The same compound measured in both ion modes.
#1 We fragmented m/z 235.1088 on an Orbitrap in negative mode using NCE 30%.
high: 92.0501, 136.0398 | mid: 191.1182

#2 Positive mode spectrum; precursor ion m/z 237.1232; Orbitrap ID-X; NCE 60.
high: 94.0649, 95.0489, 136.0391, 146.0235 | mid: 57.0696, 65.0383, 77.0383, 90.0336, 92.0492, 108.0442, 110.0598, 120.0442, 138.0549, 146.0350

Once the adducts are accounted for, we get 236.1161 from 235.1088 as [M-H]-, 236.1159 from 237.1232 as [M+H]+.
{"formula": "C12H16N2O3", "fragments": "from the [M-H]- precursor, 191.1182 C11H15N2O-, 136.0398 C7H6NO2-, 92.0501 C6H6N-", "smiles": "CC(C)(C)NC(=O)Nc1cccc(C(=O)O)c1"}
